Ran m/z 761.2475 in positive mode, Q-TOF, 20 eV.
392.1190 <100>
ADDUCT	[2M+Na]+
FORMULA	C20H17F2N3O2
PRECURSOR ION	C40H34F4N6NaO4+
